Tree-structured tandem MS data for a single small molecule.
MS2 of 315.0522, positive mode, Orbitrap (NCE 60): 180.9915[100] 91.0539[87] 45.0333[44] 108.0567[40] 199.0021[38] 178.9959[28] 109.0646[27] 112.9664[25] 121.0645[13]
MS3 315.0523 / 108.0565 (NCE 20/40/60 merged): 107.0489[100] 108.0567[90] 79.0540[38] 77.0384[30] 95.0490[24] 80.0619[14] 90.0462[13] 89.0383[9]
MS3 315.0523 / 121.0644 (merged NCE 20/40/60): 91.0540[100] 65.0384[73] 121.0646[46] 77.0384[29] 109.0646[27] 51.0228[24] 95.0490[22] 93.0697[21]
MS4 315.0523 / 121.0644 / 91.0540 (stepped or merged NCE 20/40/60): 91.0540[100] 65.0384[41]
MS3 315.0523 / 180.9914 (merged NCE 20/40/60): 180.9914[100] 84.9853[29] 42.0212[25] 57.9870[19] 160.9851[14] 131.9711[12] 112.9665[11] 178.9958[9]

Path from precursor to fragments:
C12H10F3N4OS+, minus C4HF3N4S gives C8H9O+, minus CH2O gives C7H7+
Adduct	[M+H]+
Formula	C12H9F3N4OS
Smiles	Cc1cccc(OCc2nn3c(C(F)(F)F)nnc3s2)c1
